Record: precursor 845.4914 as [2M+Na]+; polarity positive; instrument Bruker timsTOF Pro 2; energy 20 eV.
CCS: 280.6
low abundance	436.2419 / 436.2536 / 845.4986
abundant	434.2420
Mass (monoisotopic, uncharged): 411.2522. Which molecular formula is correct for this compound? C24H33N3O3. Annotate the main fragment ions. 434.2420 C24H33N3NaO3+.
